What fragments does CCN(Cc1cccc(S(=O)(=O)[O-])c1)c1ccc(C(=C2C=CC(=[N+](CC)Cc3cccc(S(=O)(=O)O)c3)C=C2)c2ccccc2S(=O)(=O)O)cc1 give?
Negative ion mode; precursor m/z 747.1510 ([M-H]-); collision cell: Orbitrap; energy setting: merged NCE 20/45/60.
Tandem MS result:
S (over 30%)	170.0040 [C7H6O3S-]
M (5 to 30%)	79.9573 [O3S-]; 260.0501; 481.1566; 497.1875; 561.1131; 747.1479 [C37H35N2O9S3-]
W (up to 5%)	171.0118 [C7H7O3S-]; 201.9937; 391.1106; 405.1260; 577.1444; 587.2346 [C37H35N2O3S-]
